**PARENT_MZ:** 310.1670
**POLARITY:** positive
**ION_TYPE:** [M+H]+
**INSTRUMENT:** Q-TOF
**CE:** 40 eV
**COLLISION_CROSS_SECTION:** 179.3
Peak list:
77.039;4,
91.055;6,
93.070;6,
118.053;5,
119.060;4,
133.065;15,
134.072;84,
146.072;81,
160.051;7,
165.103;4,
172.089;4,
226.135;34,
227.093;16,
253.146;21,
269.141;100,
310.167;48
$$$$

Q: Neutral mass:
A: 309.1590
Q: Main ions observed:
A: 269.141 C15H17N4O+, 253.146 C15H17N4+, 226.135 C14H16N3+, 146.072 C8H8N3+, 134.072 C7H8N3+
Q: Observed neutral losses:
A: C2H3N (acetonitrile) to 269.141
Q: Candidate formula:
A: C17H19N5O
Q: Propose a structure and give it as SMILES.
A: Cc1cc(N2CC3CCCC3(c3nnc(C)o3)C2)c(C#N)cn1
